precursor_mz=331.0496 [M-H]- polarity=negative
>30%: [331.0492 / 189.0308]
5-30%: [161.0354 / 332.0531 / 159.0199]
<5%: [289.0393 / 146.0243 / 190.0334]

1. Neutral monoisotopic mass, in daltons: 332.0564
2. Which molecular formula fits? C16H13ClN2O4
3. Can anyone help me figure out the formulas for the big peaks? 189.0308 C9H5N2O3-, 161.0354 C8H5N2O2-, 159.0199 C8H3N2O2-
4. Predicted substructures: amide, lactam, methoxy, benzene ring, aryl chloride
5. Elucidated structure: O=C1COc2cc(NC(=O)c3ccc(Cl)cc3OC)ccc2N1
6. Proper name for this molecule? 4-chloro-2-methoxy-N-(3-oxo-3,4-dihydro-2H-1,4-benzoxazin-7-yl)benzamide
7. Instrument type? Bruker timsTOF Pro 2
8. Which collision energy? stepped 20/40/60 eV
9. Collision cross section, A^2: 178.5
